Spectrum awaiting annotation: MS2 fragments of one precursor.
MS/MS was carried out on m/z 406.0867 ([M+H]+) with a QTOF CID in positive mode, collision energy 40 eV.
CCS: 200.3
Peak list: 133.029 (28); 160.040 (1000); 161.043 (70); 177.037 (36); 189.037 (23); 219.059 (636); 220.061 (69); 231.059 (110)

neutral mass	405.0783
precursor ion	C21H16N3O4S+
fragments	231.059 C12H11N2OS+; 219.059 C11H11N2OS+; 160.040 C9H6NO2+
formula	C21H15N3O4S
rdbe	16
groups	amide; imide; benzene ring; thiazole
smiles	O=C(CN1C(=O)c2ccccc2C1=O)Nc1nc(-c2ccc3c(c2)CCO3)cs1
